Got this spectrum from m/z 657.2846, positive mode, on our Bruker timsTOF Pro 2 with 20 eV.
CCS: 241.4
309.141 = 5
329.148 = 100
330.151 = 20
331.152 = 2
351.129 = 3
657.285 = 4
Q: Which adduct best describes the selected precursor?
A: [2M+H]+
Q: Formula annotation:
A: C16H19F3N2O2
Q: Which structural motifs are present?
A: amide; lactam; benzene ring; trifluoromethyl
Q: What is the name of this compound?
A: N-{2-methyl-2-[3-(trifluoromethyl)phenyl]propyl}-5-oxopyrrolidine-2-carboxamide
Q: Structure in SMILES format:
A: O=C(NCC(C)(C)c1cccc(C(F)(F)F)c1)C1CCC(=O)N1
